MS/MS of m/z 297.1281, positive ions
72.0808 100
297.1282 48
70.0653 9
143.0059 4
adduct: [M+H]+
candidate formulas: C14H18ClFN4 (+1.4 ppm), C19H17FO2 (-1.5 ppm), C10H20N2O8 (-3.9 ppm); 34 CHNOPSFCl formulas within 10 ppm
formula: C14H18ClFN4
smiles: CN(C)CCn1cc(NCc2ccc(Cl)cc2F)cn1
instrument: Bruker timsTOF Pro 2
collision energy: 20/40/60 eV combined
ccs: 172.9
